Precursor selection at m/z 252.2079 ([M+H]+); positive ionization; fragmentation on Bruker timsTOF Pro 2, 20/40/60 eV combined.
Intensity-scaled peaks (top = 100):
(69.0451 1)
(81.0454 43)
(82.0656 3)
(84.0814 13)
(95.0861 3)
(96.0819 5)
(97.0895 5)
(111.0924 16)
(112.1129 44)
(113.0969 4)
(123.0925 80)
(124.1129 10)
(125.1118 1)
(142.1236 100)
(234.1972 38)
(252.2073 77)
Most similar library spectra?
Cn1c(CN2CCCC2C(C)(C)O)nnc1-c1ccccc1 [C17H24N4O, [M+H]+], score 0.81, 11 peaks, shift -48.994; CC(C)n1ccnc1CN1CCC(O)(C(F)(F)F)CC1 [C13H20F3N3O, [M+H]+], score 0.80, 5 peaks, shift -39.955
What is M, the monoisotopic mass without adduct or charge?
251.1998
Molecular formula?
C14H25N3O
Neutral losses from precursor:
H2O (water) to 234.1972
Inferred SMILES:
C(c1nccn1C(C)C)N1CCCC1C(C)(C)O
